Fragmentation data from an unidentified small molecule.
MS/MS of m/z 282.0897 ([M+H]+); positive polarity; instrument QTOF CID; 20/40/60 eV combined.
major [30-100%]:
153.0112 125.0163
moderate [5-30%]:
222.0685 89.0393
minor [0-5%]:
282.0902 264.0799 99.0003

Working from [M+H]+: M = 282.0897 - 1.0073 = 281.0824 Da.
Accurate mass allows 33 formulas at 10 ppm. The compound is C14H16ClNO3 (+2.0 ppm, 7 rings plus double bonds).
Major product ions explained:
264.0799 C14H15ClNO2+, loss of water (H2O)
222.0685 C12H13ClNO+, loss of acetic acid (C2H4O2)
153.0112 C8H6ClO+, loss of C6H11NO2
125.0163 C7H6Cl+, loss of C7H11NO3; chlorobenzyl
89.0393 C7H5+, loss of C7H12ClNO3
Result: 2-[1-(4-chloro-2-methylbenzoyl)pyrrolidin-2-yl]acetic acid | C14H16ClNO3 | Cc1cc(Cl)ccc1C(=O)N1CCCC1CC(=O)O
